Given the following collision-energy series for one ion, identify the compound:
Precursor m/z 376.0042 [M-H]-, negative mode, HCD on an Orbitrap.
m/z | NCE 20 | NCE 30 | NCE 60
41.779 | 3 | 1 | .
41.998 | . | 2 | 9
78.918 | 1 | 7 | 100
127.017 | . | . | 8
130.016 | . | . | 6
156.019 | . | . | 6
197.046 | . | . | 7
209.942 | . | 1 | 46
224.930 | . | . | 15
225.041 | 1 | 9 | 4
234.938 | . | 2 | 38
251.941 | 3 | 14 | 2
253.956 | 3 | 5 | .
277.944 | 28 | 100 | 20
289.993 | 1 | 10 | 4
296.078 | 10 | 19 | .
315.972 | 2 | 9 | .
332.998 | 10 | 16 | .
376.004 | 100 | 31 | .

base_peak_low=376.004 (C14H11BrN5O3-); base_peak_high=78.918 (Br-)
- Peak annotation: 332.998 C13H10BrN4O2-; 296.078 C14H10N5O3-; 78.918 Br-
- Candidate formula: C14H12BrN5O3
- Which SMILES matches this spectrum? O=C1CCC(c2noc(-c3cc(Br)cc4[nH]c(=O)[nH]c34)n2)CN1
